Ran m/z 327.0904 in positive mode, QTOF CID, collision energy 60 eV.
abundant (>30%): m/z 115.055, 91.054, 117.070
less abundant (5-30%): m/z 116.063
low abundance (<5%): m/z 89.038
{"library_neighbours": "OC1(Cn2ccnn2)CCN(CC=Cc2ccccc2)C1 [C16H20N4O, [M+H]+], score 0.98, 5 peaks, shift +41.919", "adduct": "[M+H]+", "candidate_formulas": "C13H18ClF3N2S (0.0 ppm), C16H14N4O2S (-1.9 ppm), C12H17ClF2N2O4 (-4.2 ppm); 81 CHNOPSFCl formulas within 10 ppm", "formula": "C16H14N4O2S", "fragments": "117.070 C9H9+; 116.063 C9H8+; 115.055 C9H7+; 91.054 C7H7+", "smiles": "O=C(Cc1csc(-c2nnc[nH]2)n1)OCC=Cc1ccccc1"}
